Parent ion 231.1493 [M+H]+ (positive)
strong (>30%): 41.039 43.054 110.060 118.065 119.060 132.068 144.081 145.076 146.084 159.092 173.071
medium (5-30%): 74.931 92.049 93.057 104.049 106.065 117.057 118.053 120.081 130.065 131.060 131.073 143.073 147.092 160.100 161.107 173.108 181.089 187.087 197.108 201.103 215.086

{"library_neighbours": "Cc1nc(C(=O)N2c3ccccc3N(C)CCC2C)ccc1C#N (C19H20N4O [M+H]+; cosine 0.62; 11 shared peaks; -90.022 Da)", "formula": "C14H18N2O", "class": "Organoheterocyclic compounds / Pyrazolopyridines", "groups": "ketone, pyridine, pyrazole", "name": "ibudilast", "smiles": "CC(C)C(=O)c1c(C(C)C)nn2ccccc12", "instrument": "Orbitrap ID-X", "collision_energy": "60% (normalized)"}
